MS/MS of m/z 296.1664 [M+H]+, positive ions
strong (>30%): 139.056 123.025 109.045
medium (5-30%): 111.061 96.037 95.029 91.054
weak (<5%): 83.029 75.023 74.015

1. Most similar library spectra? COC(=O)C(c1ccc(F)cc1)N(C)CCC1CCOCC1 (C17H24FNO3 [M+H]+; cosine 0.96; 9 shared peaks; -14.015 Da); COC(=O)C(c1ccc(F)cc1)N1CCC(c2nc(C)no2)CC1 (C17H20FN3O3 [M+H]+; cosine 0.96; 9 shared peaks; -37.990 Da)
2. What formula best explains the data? C16H22FNO3
3. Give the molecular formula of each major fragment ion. 139.056 C8H8FO+; 123.025 C7H4FO+; 111.061 C7H8F+; 109.045 C7H6F+; 96.037 C6H5F+; 95.029 C6H4F+; 91.054 C7H7+
4. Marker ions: 109.045 = fluorobenzyl, 91.054 = benzyl/tropylium
5. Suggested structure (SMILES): CCOC1CCN(C(C(=O)OC)c2ccc(F)cc2)CC1
6. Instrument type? Bruker timsTOF Pro 2
7. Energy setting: 60 eV
8. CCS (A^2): 168.3
